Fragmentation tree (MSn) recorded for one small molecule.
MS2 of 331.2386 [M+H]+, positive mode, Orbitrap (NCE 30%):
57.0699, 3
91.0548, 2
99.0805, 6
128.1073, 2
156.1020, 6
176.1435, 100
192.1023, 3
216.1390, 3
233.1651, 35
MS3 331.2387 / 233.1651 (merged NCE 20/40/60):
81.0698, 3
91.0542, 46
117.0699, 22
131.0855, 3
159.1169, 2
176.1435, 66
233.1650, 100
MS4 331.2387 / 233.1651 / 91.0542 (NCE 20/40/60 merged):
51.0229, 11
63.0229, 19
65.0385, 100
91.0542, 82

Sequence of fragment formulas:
C20H31N2O2+, minus C6H10O gives C14H21N2O+, minus C7H14N2O gives C7H7+
{"formula": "C20H30N2O2", "smiles": "CC(C)(C)CC(=O)NCC(=O)N1CCCC1CCc1ccccc1"}
